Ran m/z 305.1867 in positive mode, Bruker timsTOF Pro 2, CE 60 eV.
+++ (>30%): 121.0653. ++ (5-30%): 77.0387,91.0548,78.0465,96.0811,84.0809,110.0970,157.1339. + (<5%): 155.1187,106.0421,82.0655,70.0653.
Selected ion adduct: [M+H]+
MS2 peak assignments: 121.0653 C8H9O+; 91.0548 C7H7+; 77.0387 C6H5+
Q: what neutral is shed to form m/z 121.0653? C9H16N2O2
Diagnostic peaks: 121.0653 = methoxybenzyl, 91.0548 = benzyl/tropylium, 77.0387 = phenyl, 70.0653 = pyrrolinium (proline/pyrrolidine immonium)
From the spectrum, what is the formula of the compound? C17H24N2O3
Proposed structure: COc1ccc(CC(=O)N2CC3CCCN3CC2CO)cc1
